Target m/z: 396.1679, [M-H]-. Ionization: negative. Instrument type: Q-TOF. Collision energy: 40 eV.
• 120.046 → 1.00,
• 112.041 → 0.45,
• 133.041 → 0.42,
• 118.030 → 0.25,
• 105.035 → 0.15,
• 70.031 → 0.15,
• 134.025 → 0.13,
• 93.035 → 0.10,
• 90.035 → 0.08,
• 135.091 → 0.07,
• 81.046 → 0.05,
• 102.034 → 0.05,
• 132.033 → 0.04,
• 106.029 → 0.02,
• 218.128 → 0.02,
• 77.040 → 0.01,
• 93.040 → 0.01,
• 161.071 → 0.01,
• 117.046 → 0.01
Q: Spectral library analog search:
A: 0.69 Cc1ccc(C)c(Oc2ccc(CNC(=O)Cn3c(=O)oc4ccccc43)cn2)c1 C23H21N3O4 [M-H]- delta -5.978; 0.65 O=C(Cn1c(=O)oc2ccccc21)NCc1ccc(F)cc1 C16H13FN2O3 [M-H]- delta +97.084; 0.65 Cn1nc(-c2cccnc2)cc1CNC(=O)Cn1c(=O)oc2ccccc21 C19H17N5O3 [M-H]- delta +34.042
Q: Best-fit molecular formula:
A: C20H23N5O4
Q: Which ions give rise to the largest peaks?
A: 133.041 C7H5N2O-; 120.046 C7H6NO-; 118.030 C7H4NO-; 112.041 C5H6NO2-; 105.035 C7H5O-
Q: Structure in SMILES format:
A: c1cc(C2C(C(=O)NCc3ccccc3[N+](=O)[O-])CCC(=O)N2C2CC2)n(C)n1
